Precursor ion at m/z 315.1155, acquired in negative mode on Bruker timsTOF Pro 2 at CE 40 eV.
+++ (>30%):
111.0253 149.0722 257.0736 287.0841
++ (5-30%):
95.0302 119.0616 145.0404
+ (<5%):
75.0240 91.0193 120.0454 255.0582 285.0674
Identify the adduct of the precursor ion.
[M-H]-
Peak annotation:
287.0841 C15H12FN2O3-; 257.0736 C14H10FN2O2-; 111.0253 C6H4FO-
Elemental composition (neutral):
C17H17FN2O3
Does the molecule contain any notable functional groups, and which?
amide; benzene ring; pyridine; aryl fluoride
What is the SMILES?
C1Cc2ncc(NC(=O)c3cccc(F)c3OCC)cc2CO1
